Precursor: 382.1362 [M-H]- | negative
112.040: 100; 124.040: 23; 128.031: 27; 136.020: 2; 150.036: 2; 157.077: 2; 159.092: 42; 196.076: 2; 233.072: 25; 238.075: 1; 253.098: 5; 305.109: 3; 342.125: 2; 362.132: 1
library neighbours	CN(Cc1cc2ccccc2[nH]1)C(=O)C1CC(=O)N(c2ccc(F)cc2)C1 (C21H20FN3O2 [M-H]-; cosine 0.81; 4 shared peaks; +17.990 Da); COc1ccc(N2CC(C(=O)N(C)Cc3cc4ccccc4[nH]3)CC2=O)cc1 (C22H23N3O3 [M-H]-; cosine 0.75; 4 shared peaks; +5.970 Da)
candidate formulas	C16H28ClFNO4P (+1.6 ppm), C11H17F4N9O2 (-1.7 ppm), C13H27Cl2N7S (+2.4 ppm), C21H19F2N3O2 (-2.8 ppm); 52 CHNOPSFCl formulas within 5 ppm
formula	C21H19F2N3O2
precursor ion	C21H18F2N3O2-
smiles	CN(Cc1cc2ccccc2[nH]1)C(=O)C1CC(=O)N(c2c(F)cccc2F)C1
instrument	Orbitrap ID-X
collision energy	NCE 30
